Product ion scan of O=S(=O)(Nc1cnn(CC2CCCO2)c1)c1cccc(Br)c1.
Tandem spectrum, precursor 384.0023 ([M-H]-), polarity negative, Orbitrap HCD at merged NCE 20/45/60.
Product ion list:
ms2 = [(63.9620, 4, "O2S-"), (78.9184, 100, "Br-"), (143.0422, 7), (218.9118, 69, "C6H4BrO2S-"), (298.9366, 6), (384.0016, 87, "C14H15BrN3O3S-")]
